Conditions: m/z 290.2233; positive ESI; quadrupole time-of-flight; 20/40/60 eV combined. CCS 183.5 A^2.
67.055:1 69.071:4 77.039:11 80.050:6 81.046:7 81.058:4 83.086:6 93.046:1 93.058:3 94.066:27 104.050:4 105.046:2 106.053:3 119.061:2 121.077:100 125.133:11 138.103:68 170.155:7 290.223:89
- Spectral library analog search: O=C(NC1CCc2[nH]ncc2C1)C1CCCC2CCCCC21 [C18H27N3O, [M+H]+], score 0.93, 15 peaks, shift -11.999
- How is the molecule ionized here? [M+H]+
- Which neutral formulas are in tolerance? C14H28FN3O2 (-1.8 ppm), C17H27N3O (+2.1 ppm), C15H32NO2P (-3.6 ppm); 6 CHNOPSFCl formulas within 10 ppm
- Predicted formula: C17H27N3O
- Elemental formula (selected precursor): C17H28N3O+
- Interpreted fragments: 170.155 C10H20NO+; 138.103 C7H12N3+; 125.133 C9H17+; 121.077 C7H9N2+; 94.066 C6H8N+; 81.046 C4H5N2+; 80.050 C5H6N+; 77.039 C6H5+
- how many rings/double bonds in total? 6
- Any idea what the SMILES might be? CC(C)C1CCC(C(=O)NC2CCc3[nH]ncc3C2)CC1
